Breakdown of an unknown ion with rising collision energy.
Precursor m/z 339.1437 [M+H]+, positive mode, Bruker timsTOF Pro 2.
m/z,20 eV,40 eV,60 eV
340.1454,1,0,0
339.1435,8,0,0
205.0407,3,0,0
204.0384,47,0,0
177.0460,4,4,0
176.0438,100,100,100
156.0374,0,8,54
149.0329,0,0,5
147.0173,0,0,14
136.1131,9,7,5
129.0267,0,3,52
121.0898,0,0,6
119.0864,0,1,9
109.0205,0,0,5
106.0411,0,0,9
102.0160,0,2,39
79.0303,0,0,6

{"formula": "C16H17F3N4O", "smiles": "Cc1cc(C)c(NC(=O)CNc2nccc(C(F)(F)F)n2)c(C)c1", "name": "2-{[4-(trifluoromethyl)pyrimidin-2-yl]amino}-N-(2,4,6-trimethylphenyl)acetamide"}
